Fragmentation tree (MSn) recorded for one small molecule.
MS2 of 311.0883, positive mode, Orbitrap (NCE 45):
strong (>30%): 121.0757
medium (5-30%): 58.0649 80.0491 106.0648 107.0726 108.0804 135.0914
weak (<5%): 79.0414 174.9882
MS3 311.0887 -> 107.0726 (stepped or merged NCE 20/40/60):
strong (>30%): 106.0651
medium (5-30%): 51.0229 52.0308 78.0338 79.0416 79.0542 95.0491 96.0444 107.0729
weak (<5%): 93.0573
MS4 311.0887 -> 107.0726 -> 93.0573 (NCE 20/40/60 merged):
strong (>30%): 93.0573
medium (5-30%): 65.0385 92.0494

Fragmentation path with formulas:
C14H19N2O2S2+ -(C7H10NO2S2)-> C7H9N+ -(CH2)-> C6H7N+
Name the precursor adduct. [M+H]+. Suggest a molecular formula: C14H18N2O2S2. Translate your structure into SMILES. Cc1cc(S(=O)(=O)N(C)C(C)c2cccnc2)sc1C.
